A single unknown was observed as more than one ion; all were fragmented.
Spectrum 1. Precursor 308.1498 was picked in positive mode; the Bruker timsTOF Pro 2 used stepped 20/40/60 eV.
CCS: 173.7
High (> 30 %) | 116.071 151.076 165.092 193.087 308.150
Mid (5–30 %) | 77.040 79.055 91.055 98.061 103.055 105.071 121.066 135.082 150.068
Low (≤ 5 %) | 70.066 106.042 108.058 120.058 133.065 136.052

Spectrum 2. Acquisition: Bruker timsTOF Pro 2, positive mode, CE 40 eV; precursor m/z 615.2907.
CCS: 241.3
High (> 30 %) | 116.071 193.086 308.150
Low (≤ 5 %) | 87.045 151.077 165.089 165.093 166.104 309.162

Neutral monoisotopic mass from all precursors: 307.1425 from 308.1498 as [M+H]+, 307.1417 from 615.2907 as [2M+H]+.
- Anyone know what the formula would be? C16H21NO5
- Major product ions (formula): from the [M+H]+ precursor, 193.087 C11H13O3+; 165.092 C10H13O2+; 151.076 C9H11O2+; 116.071 C5H10NO2+; 98.061 C5H8NO+
- In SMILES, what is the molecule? COc1cc(CCC(=O)N2CCC(C(=O)O)C2)cc(OC)c1
